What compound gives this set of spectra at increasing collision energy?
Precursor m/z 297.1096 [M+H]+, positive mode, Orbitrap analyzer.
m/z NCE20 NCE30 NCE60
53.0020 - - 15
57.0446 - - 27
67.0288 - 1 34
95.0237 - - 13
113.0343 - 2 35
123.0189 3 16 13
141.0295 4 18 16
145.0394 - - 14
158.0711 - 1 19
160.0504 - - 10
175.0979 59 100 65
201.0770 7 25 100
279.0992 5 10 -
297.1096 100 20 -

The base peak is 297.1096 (C14H13N6O2+) when the collision energy is low and 201.0770 (C10H9N4O+) when it is high.
1. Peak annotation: 279.0992 C14H11N6O+; 201.0770 C10H9N4O+; 175.0979 C9H11N4+; 158.0711 C9H8N3+; 123.0189 C5H3N2O2+; 95.0237 C4H3N2O+; 67.0288 C3H3N2+
2. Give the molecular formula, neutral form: C14H12N6O2
3. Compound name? N-[3-(5-methyl-1H-1,2,4-triazol-3-yl)phenyl]-6-oxo-1,6-dihydropyridazine-3-carboxamide
4. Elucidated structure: Cc1nc(-c2cccc(NC(=O)c3ccc(=O)[nH]n3)c2)n[nH]1
